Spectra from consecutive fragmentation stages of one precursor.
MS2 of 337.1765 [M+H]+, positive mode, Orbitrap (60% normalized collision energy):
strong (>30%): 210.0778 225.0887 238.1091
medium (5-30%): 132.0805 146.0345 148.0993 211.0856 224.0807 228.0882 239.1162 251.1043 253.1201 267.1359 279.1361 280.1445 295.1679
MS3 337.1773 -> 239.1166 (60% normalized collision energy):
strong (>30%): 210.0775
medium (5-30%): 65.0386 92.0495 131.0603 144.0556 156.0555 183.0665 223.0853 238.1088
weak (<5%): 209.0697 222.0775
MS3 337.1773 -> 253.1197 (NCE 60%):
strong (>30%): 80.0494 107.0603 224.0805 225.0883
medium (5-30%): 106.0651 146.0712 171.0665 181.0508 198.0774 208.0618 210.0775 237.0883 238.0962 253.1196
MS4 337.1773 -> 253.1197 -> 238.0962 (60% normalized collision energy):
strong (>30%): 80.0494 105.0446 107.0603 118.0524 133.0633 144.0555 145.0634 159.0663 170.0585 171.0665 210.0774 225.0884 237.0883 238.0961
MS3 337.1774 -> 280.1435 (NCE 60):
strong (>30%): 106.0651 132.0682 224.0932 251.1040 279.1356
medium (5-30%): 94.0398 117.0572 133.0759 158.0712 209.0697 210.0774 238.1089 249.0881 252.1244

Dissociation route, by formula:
C18H21N6O+ -(C5H8NO)-> C13H13N5+
C18H21N6O+ -(C5H8O)-> C13H13N6+ -(CH3)-> C12H10N6+
Assigned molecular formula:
C18H20N6O
Write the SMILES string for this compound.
CCn1cnc2c(Nc3ccc(N(C(C)=O)C4CC4)cc3)ncnc21
